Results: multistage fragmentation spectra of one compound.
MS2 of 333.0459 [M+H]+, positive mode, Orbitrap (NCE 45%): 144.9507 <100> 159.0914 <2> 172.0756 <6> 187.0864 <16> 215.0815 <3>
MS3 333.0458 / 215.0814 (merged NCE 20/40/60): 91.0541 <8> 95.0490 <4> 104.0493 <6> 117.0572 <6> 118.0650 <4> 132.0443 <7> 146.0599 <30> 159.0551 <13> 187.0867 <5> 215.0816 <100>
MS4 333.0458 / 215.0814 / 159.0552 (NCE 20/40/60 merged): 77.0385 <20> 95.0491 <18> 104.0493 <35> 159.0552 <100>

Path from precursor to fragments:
C16H14ClN2O2S+, minus C4H3ClS gives C12H11N2O2+, minus C3H4O gives C9H7N2O+
1. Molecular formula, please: C16H13ClN2O2S
2. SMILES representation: Cc1coc(-c2cc(NC(=O)c3ccc(Cl)s3)ccc2C)n1
